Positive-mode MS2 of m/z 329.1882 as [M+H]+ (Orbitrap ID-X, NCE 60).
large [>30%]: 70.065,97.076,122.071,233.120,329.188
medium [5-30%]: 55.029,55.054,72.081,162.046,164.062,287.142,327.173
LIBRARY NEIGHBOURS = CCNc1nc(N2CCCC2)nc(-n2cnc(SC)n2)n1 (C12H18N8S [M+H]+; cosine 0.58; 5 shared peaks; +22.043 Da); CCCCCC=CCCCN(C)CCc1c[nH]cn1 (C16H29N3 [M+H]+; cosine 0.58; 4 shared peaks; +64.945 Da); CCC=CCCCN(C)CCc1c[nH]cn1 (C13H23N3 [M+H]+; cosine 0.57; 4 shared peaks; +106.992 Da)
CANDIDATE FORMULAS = C17H21FN6 (-0.8 ppm), C18H29ClO3 (+1.2 ppm), C19H24F4 (-1.5 ppm), C14H30F2N2S2 (-2.8 ppm), C14H27F3N2OS (+4.0 ppm); 20 CHNOPSFCl formulas within 5 ppm
FORMULA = C17H21FN6
GROUPS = aniline nitrogen; benzene ring; pyrrolidine; aryl fluoride
SMILES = Fc1ccc(Nc2nc(N3CCCC3)nc(N3CCCC3)n2)cc1
